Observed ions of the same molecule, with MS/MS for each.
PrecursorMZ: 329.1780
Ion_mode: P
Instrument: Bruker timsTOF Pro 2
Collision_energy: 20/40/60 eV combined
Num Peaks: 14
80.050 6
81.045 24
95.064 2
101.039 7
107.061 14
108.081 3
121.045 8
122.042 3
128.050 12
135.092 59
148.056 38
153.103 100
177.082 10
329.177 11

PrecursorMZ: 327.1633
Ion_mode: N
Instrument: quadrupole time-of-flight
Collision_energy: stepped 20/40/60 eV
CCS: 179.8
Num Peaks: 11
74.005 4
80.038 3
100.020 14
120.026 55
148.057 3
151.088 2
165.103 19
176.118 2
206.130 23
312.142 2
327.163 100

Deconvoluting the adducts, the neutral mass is 328.1707 from 329.1780 as [M+H]+, 328.1706 from 327.1633 as [M-H]-.
formula	C18H21FN4O
fragments	from the [M+H]+ precursor, 153.103 C8H13N2O+, 148.056 C9H7FN+, 135.092 C8H11N2+, 107.061 C6H7N2+, 81.045 C4H5N2+
smiles	CC(NCC1CCCOC1c1ccn[nH]1)c1ccc(C#N)c(F)c1
